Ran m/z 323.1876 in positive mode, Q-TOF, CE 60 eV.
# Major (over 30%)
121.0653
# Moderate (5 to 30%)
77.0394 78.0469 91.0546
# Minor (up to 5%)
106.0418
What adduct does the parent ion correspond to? [M+H]+
Suggest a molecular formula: C19H22N4O
Annotated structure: COc1ccc(CN2CCCN(c3cccc(C#N)n3)CC2)cc1
Putative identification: 6-{4-[(4-methoxyphenyl)methyl]-1,4-diazepan-1-yl}pyridine-2-carbonitrile
